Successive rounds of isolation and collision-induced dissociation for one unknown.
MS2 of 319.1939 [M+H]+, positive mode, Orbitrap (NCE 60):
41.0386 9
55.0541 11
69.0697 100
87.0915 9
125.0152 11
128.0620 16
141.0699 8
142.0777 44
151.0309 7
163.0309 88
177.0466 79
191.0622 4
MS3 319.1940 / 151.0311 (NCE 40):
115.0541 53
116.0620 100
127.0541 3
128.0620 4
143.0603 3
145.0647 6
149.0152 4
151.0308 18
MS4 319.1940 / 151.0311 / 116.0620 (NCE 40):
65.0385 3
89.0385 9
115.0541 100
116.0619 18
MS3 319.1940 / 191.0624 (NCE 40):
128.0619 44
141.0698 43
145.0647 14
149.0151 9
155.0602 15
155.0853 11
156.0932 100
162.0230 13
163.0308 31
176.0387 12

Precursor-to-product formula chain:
C19H28ClN2+, minus C10H20N2 gives C9H8Cl+, minus Cl gives C9H8+
C19H28ClN2+, minus C7H16N2 gives C12H12Cl+
Formula	C19H27ClN2
Smiles	CC1(C)CCC(CN2CCNCC2)=C(c2ccc(Cl)cc2)C1
